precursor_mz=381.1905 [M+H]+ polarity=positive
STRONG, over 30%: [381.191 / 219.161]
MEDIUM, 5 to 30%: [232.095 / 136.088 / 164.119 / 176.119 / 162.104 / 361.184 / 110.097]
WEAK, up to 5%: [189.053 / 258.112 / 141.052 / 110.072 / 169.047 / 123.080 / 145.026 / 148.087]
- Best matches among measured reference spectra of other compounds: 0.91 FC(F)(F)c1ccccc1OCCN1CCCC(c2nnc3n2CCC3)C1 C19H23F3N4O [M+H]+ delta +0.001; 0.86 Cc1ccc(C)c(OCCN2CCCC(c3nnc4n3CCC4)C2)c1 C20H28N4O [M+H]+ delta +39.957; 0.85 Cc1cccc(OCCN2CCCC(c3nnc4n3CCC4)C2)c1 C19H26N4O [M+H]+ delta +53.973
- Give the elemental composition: C19H23F3N4O
- Major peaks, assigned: 361.184 C19H23F2N4O+; 258.112 C13H15F3NO+; 232.095 C11H13F3NO+; 189.053 C9H8F3O+; 110.097 C7H12N+
- Suggested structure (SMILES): FC(F)(F)c1ccc(OCCN2CCCC(c3nnc4n3CCC4)C2)cc1
- Instrument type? Bruker timsTOF Pro 2
- Collision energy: 20/40/60 eV combined
- Collision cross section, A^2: 260.4
